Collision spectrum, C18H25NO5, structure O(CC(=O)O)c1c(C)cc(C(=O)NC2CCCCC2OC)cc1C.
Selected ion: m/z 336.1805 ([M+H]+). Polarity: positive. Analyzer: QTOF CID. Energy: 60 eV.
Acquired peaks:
77.0388, 29 [C6H5+]
79.0543, 11 [C6H7+]
91.0545, 52 [C7H7+]
93.0700, 19 [C7H9+]
105.0702, 12 [C8H9+]
119.0499, 10 [C8H7O+]
120.0575, 36 [C8H8O+]
121.0647, 37 [C8H9O+]
137.0598, 17 [C8H9O2+]
148.0525, 9 [C9H8O2+]
149.0601, 100 [C9H9O2+]
207.0661, 11 [C11H11O4+]
